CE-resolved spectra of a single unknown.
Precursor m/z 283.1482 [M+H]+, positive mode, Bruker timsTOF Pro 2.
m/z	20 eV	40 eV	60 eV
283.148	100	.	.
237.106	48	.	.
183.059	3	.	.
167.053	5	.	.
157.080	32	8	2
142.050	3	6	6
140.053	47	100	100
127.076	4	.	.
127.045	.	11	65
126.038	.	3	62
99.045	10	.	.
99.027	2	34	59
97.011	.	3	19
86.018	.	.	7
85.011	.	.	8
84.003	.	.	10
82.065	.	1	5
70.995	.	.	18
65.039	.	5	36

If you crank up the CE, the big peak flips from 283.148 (C14H23N2O2S+) to 140.053 (C7H10NS+).
Main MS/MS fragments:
237.106 C12H17N2OS+, 157.080 C7H13N2S+, 140.053 C7H10NS+, 127.045 C6H9NS+, 126.038 C6H8NS+, 99.045 C5H7O2+, 97.011 C5H5S+, 65.039 C5H5+
Q: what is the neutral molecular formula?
C14H22N2O2S
Structural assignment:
CCOC1CC(C(=O)NCCc2sc(C)nc2C)C1
